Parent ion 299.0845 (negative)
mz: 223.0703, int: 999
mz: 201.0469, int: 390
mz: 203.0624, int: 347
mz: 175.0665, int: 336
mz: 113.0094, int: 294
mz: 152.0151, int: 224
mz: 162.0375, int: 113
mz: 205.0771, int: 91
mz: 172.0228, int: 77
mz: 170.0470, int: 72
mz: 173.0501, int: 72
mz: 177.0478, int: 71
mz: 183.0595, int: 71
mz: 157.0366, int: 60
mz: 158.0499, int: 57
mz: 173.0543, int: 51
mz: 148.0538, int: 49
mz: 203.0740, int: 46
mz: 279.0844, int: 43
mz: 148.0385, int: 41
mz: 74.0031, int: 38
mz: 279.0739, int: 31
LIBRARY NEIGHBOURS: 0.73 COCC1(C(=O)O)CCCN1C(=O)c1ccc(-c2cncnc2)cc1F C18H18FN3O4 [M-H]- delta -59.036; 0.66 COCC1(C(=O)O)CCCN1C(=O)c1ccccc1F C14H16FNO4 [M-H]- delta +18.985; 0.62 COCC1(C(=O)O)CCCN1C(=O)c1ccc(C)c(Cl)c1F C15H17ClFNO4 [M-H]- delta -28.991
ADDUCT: [M-H]-
FORMULA: C13H14F2N2O4
FRAGMENTS: 223.0703 C11H9F2N2O-, 205.0771 C11H10FN2O-, 203.0624 C11H8FN2O-, 201.0469 C11H6FN2O-, 113.0094 C5HF2N-
SMILES: COCC1(C(=O)O)CCCN1C(=O)c1ncc(F)cc1F
INSTRUMENT: Bruker timsTOF Pro 2
COLLISION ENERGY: 40 eV
CCS: 170.0
